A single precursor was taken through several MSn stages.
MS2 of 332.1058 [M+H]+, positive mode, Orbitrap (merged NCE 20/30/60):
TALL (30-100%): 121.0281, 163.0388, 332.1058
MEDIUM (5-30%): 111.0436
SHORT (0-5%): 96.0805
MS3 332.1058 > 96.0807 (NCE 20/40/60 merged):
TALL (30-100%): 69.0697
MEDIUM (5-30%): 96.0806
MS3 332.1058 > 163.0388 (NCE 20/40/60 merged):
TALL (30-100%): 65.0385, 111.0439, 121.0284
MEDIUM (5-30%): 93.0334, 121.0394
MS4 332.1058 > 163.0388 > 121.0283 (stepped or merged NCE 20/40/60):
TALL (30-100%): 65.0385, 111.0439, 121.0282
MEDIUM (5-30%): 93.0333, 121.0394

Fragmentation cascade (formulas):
C16H18N3O3S+ -(C7H11N3S)-> C9H7O3+ -(C2H2O)-> C7H5O2+
{"formula": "C16H17N3O3S", "smiles": "CC(=O)Oc1cccc(C(=O)Nc2nnc(C3CCCC3)s2)c1"}
